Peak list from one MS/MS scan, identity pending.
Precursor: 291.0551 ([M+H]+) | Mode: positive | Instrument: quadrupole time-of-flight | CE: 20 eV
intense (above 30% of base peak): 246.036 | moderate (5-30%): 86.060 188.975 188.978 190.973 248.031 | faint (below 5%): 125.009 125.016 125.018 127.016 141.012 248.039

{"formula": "C11H15ClN2O3S", "smiles": "Cc1cc(Cl)ccc1S(=O)(=O)NC(C)(C)C(N)=O"}
